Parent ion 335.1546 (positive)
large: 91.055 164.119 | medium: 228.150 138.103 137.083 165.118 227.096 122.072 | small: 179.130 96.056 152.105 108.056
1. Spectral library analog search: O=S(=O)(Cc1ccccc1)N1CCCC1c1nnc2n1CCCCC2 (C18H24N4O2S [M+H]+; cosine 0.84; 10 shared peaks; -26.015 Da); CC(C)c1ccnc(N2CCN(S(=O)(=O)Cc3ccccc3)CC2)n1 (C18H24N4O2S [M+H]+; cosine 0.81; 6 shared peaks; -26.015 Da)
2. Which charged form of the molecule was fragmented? [M+H]+
3. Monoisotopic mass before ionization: 334.1463
4. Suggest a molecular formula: C16H22N4O2S
5. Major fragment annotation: 164.119 C9H14N3+; 138.103 C7H12N3+; 91.055 C7H7+
6. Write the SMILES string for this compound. CC(NS(=O)(=O)Cc1ccccc1)c1nnc2n1CCCCC2
7. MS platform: Bruker timsTOF Pro 2
8. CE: 40 eV
9. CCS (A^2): 173.2
